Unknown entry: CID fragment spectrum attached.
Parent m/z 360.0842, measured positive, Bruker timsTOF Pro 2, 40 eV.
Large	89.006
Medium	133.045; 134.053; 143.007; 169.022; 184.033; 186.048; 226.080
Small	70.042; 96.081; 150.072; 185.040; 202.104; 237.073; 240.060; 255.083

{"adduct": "[M+H]+", "precursor_ion": "C16H20ClFNO3S+", "fragments": "226.080 C12H14ClFN+; 186.048 C9H10ClFN+; 169.022 C9H7ClF+; 134.053 C9H7F+; 89.006 C3H5OS+", "formula": "C16H19ClFNO3S", "rdbe": "7", "smiles": "CC(C)(C(=O)NC1CC1c1c(F)cccc1Cl)S(=O)(=O)C1CC1"}
